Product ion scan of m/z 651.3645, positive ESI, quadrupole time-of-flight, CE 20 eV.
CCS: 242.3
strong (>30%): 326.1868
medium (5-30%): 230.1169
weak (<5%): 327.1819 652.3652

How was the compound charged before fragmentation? [2M+H]+
What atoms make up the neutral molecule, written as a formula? C19H23N3O2
Molecular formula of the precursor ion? C38H47N6O4+
Q: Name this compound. 2-(2,3-dihydro-1-benzofuran-5-yl)-1-[2-(3,5-dimethyl-1H-pyrazol-4-yl)pyrrolidin-1-yl]ethan-1-one
Deduced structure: Cc1n[nH]c(C)c1C1CCCN1C(=O)Cc1ccc2c(c1)CCO2
